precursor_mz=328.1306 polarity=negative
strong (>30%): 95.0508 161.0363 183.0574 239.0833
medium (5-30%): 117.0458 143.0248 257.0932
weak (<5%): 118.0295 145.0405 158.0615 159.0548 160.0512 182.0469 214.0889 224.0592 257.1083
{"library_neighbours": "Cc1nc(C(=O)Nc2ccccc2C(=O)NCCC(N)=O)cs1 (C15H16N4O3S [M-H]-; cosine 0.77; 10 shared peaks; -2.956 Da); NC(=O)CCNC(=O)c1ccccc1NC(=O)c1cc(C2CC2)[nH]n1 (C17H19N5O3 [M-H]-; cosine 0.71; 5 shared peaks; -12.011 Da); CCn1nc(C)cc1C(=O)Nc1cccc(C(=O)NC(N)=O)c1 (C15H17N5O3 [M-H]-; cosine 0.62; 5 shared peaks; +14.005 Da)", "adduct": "[M-H]-", "candidate_formulas": "C17H19N3O4 (+1.0 ppm), C10H25ClN5O3P (-1.5 ppm), C11H25Cl2N5O2 (-2.0 ppm), C12H20ClN7O2 (+3.6 ppm), C20H21ClFN (+9.8 ppm); 47 CHNOPSFCl formulas within 10 ppm", "formula": "C17H19N3O4", "fragments": "239.0833 C14H11N2O2-; 183.0574 C11H7N2O-; 161.0363 C8H5N2O2-", "smiles": "CCc1ccc(C(=O)Nc2ccccc2C(=O)NCCC(N)=O)o1", "name": "N-{2-[(2-carbamoylethyl)carbamoyl]phenyl}-5-ethylfuran-2-carboxamide", "instrument": "Bruker timsTOF Pro 2", "collision_energy": "40 eV", "ccs": "177.6"}
